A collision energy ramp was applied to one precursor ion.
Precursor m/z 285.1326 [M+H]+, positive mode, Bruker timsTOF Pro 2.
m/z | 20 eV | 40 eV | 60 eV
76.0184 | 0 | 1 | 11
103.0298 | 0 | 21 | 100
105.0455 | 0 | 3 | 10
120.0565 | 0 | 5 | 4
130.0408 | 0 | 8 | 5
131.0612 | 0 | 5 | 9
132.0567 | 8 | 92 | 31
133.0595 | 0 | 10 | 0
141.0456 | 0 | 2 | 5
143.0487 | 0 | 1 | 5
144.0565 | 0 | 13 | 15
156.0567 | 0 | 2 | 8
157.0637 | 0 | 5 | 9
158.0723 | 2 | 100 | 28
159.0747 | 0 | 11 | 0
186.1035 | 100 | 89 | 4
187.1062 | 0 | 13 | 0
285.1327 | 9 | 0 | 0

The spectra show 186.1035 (C11H12N3+) as the strongest signal at low energy, with 103.0298 (C6H3N2+) taking its place at high energy.
Q: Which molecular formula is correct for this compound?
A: C13H15F3N4
Q: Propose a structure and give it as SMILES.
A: C(NC1CCCN(c2ccc(C#N)cn2)C1)C(F)(F)F
